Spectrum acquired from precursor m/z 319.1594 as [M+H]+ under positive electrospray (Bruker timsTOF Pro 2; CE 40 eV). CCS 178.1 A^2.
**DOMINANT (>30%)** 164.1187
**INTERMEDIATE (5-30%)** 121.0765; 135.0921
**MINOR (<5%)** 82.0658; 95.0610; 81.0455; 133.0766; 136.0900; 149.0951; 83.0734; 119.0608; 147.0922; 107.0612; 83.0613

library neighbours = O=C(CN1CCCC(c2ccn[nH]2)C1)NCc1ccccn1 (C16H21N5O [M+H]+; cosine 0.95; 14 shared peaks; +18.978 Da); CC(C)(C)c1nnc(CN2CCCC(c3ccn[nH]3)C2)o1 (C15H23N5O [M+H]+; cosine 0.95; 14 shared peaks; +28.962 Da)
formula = C16H22N4OS
fragments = 164.1187 C9H14N3+; 135.0921 C8H11N2+; 121.0765 C7H9N2+
rdbe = 8
smiles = O=C(CN1CCCC(c2ccn[nH]2)C1)NCCc1cccs1
